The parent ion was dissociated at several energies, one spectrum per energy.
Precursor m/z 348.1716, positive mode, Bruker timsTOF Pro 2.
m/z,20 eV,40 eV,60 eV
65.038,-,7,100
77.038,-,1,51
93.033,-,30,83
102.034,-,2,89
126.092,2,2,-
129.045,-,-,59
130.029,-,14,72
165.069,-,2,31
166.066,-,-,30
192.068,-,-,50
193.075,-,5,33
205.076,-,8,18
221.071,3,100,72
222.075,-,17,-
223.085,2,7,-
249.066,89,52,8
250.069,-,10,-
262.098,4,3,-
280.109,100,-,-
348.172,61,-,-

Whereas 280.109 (C16H14N3O2+) is the most intense fragment under gentle conditions, 65.038 (C5H5+) prevails under harsh ones.
adduct: [M+H]+
fragments: 280.109 C16H14N3O2+; 249.066 C15H9N2O2+; 221.071 C14H9N2O+; 205.076 C14H9N2+; 193.075 C13H9N2+; 192.068 C13H8N2+; 130.029 C8H4NO+; 129.045 C8H5N2+
formula: C21H21N3O2
smiles: CN(C(=O)c1nn(-c2ccccc2)c(=O)c2ccccc12)C1CCCC1
